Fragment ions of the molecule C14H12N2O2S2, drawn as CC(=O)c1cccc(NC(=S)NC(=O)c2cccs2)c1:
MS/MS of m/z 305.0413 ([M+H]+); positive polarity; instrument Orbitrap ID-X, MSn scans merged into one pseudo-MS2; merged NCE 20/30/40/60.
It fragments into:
DOMINANT (above 30% of base peak): m/z 110.990, 128.016
INTERMEDIATE (5-30%): m/z 85.011, 44.013, 82.995, 136.076
MINOR (below 5%): m/z 44.979
